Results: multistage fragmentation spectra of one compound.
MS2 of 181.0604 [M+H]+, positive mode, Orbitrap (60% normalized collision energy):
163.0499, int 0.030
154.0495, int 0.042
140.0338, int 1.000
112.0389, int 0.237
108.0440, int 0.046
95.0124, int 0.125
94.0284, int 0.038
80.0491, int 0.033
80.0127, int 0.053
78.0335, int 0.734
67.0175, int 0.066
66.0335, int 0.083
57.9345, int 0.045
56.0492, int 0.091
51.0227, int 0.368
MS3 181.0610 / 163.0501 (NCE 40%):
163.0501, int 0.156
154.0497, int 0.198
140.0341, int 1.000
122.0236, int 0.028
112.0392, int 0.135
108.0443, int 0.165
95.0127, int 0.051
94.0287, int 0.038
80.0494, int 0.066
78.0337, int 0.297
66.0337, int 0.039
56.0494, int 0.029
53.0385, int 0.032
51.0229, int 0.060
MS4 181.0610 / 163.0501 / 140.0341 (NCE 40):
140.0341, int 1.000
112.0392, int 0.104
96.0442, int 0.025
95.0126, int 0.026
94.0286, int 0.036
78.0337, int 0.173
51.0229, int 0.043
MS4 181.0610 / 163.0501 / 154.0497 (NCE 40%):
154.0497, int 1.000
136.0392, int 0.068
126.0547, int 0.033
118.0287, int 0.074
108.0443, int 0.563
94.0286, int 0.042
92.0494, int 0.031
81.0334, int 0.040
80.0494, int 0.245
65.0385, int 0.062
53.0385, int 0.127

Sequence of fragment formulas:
C8H9N2O3+, minus H2O gives C8H7N2O2+
- Which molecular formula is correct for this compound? C8H8N2O3
- In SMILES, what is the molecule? CNC(=O)c1ccc(C(=O)O)cn1
